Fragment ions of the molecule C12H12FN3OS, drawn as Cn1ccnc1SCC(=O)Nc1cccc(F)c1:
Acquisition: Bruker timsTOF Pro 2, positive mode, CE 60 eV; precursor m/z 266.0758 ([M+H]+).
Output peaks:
strong (>30%): 71.990 82.052 83.060 95.029 95.061 113.017 114.025 127.033
CCS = 159.0
